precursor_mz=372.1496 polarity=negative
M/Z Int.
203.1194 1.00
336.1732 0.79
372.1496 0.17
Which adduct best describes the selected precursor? [M+Cl]-. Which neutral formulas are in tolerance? C17H24FN3O3 (+0.1 ppm), C12H25ClFN7O (+2.6 ppm), C20H23N3O2 (+3.5 ppm), C12H24F5N3O2 (+3.9 ppm); 15 CHNOPSFCl formulas within 5 ppm. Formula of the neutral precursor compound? C20H23N3O2. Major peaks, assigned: 336.1732 C20H22N3O2-, 203.1194 C12H15N2O-. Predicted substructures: amide; urea; benzene ring. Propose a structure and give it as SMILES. CCC(=O)N1CCCc2ccc(NC(=O)Nc3cccc(C)c3)cc21. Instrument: Orbitrap ID-X. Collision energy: NCE 20.
